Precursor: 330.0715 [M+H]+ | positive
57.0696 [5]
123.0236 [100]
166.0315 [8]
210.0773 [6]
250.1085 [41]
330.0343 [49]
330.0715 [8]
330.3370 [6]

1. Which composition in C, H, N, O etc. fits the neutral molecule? C16H12FN3O2S
2. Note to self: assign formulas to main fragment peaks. 123.0236 C7H4FO+
3. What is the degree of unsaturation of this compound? 12
4. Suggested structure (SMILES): CSc1ccccc1-c1nnc(NC(=O)c2ccc(F)cc2)o1
5. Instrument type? Orbitrap ID-X
6. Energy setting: merged NCE 20/45/60
